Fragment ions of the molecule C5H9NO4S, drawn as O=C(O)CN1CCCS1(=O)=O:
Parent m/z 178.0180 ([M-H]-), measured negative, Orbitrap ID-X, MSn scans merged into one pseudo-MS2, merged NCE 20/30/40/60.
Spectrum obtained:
Peak m/z	I(rel)	Annotation
63.962	1.00	O2S-
64.970	0.13	HO2S-
114.056	0.02	C5H8NO2-
134.028	0.20	C4H8NO2S-
178.018	0.43	C5H8NO4S-
